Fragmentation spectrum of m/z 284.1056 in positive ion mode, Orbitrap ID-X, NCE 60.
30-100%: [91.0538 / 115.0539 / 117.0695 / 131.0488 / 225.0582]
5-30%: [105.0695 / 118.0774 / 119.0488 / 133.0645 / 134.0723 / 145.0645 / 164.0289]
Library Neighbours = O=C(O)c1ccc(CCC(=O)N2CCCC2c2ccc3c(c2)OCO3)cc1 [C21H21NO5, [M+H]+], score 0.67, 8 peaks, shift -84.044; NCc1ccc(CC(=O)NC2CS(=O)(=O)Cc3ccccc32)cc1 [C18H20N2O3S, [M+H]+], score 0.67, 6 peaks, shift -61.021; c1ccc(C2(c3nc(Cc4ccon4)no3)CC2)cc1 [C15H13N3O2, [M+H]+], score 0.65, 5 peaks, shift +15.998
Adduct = [M+H]+
Formula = C12H17N3O3S
Class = Monoterpenoids
Smiles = CC(C)c1ccc(C(=O)N=C(N)N)cc1S(C)(=O)=O
